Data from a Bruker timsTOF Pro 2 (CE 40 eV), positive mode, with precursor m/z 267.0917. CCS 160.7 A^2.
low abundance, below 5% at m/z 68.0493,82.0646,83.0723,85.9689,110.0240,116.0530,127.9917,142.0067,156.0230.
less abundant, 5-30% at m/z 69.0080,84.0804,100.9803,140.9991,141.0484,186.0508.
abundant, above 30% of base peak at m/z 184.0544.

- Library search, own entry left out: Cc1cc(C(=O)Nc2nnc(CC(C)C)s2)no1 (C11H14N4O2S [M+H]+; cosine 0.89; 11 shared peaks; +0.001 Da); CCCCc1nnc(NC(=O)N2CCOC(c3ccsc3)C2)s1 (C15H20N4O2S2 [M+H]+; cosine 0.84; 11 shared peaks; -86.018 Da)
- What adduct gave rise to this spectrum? [M+H]+
- From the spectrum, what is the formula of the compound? C11H14N4O2S
- Identify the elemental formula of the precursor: C11H15N4O2S+
- For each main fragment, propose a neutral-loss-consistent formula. 184.0544 C7H10N3OS+, 142.0067 C4H4N3OS+, 141.0484 C6H9N2S+, 110.0240 C5H4NO2+
- What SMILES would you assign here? CCCCc1nnc(NC(=O)c2cc(C)on2)s1
